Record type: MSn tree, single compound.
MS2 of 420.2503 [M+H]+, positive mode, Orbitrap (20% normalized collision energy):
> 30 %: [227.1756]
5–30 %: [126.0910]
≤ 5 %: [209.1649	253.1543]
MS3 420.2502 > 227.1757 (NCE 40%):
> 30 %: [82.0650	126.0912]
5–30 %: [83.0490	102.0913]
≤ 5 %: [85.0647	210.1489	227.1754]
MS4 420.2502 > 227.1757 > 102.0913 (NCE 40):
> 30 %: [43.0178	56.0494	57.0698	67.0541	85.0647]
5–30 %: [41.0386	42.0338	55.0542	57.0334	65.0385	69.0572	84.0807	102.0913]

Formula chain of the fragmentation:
C22H34N3O5+ -(C10H11NO3)-> C12H23N2O2+ -(C7H11NO)-> C5H12NO+
Predicted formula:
C22H33N3O5
Which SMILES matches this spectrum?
CCOC(=O)c1c(C)[nH]c(C(=O)N2CCC(CC(=O)NCC3CCCO3)CC2)c1C
